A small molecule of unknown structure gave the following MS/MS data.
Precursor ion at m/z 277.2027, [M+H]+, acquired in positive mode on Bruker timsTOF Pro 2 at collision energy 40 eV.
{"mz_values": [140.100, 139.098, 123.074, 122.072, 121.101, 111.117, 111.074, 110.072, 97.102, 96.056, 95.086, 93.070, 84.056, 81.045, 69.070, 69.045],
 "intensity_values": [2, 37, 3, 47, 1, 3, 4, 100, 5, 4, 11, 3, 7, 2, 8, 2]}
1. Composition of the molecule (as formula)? C15H24N4O
2. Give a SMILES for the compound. Cc1nc(C2CN(C(=O)CC3CCCCC3C)C2)n[nH]1
